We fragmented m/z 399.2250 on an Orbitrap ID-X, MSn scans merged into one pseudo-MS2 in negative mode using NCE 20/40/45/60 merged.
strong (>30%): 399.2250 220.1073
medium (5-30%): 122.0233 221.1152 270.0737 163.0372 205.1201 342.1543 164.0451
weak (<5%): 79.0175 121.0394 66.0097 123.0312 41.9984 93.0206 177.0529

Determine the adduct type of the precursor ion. [M-H]-. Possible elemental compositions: C16H34F2N4O3S (+0.8 ppm), C11H32N10O4S (-1.5 ppm), C19H28N8O2 (-3.1 ppm); 31 CHNOPSFCl formulas within 5 ppm. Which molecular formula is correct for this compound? C19H28N8O2. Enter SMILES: c1(=O)[nH]c2c(N)nc(NCCCC)nc2n1Cc1ccc(OCCN(C)C)nc1.
